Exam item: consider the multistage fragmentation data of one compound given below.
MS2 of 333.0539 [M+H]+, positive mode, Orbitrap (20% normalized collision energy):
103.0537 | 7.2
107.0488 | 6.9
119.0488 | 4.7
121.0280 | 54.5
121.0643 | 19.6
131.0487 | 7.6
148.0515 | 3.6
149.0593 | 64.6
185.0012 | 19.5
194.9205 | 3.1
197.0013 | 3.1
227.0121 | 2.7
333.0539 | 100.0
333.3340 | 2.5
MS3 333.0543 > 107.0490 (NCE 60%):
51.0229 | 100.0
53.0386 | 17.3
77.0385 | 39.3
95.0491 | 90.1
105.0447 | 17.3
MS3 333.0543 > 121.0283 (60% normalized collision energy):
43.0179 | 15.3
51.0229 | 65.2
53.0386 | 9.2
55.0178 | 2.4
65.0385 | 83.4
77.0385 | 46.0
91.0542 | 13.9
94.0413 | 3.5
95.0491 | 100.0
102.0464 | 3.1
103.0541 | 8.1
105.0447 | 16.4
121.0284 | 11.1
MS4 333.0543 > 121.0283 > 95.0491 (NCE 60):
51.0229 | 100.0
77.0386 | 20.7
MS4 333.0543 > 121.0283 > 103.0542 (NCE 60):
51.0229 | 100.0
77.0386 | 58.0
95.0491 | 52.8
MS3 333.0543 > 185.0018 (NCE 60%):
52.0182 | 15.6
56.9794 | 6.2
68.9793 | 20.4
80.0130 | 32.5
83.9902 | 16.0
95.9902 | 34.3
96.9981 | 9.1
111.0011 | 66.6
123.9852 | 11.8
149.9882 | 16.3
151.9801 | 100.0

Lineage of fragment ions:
C15H13N2O5S+ -(C8H6N2O4S)-> C7H7O+
C15H13N2O5S+ -(C8H8N2O3S)-> C7H5O2+
C15H13N2O5S+ -(C9H8O2)-> C6H5N2O3S+
{"formula": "C15H12N2O5S", "class": "Benzodioxanes / Benzo-1,4-dioxanes", "smiles": "n1(O)c(=O)c2sccc2n(CC2COc3ccccc3O2)c1=O"}
